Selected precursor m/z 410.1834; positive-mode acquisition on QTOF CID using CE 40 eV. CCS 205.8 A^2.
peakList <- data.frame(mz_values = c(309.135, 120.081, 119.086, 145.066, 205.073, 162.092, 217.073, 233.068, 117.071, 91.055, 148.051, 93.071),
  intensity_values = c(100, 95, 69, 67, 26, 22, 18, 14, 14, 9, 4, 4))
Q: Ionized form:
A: [M+H]+
Q: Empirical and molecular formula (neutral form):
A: C21H23N5O4
Q: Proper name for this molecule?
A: N-{1,3-dimethyl-2,4-dioxo-1H,2H,3H,4H-pyrido[2,3-d]pyrimidin-6-yl}-3-acetamido-3-(4-methylphenyl)propanamide
Q: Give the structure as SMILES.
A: CC(=O)NC(CC(=O)Nc1cnc2c(c1)c(=O)n(C)c(=O)n2C)c1ccc(C)cc1
